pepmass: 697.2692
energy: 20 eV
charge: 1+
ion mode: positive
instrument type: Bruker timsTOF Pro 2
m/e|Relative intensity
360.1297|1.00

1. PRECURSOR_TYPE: [2M+Na]+
2. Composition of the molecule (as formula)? C17H18F3N3O
3. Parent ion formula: C34H36F6N6NaO2+
4. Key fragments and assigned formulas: 360.1297 C17H18F3N3NaO+
